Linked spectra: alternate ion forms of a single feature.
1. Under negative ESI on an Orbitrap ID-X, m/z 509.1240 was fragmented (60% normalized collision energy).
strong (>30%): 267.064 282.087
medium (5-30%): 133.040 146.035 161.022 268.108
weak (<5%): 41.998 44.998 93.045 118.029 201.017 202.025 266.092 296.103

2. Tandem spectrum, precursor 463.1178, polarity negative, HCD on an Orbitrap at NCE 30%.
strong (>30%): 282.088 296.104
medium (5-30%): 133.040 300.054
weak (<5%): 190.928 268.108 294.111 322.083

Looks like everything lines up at 464.1258 from 509.1240 as [M+HCOO]-, 464.1251 from 463.1178 as [M-H]- neutral.
- what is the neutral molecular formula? C24H21ClN4O4
- Label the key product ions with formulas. from the [M-H]- precursor, 296.104 C16H14N3O3-, 282.088 C15H12N3O3-, 268.108 C15H14N3O2-
- Output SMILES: COc1ccc(Cn2c(=O)c3ncccc3n(CC(=O)NCc3ccccc3Cl)c2=O)cc1
